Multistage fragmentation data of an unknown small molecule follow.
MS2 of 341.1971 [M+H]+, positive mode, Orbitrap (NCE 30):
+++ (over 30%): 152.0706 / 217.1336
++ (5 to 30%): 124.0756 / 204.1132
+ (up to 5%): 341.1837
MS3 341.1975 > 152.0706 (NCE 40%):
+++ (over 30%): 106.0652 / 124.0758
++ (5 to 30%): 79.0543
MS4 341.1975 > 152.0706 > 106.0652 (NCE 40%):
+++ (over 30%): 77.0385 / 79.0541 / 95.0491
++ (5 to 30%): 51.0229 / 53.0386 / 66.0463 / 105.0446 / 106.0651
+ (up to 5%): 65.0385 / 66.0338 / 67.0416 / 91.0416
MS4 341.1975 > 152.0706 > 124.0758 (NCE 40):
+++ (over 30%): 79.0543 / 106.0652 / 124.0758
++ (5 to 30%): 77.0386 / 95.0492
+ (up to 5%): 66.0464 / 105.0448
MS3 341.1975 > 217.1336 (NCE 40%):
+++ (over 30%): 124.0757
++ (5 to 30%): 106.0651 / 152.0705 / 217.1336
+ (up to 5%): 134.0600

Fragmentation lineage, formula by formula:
C19H25N4O2+ -(C6H8N2O)-> C13H17N2O+
Formula: C19H24N4O2
Smiles: c1(C2CCCCN2C(=O)c2ncc(C)cc2C)nnc(C2CCC2)o1
